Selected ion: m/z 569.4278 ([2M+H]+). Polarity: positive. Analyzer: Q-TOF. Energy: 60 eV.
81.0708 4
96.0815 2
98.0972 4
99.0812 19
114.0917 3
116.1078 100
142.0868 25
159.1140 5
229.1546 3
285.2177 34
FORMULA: C15H28N2O3
FRAGMENTS: 285.2177 C15H29N2O3+; 142.0868 C7H12NO2+; 116.1078 C6H14NO+
SMILES: CC(C)(C)OC1CC(NC(=O)N2CCC(CCO)C2)C1
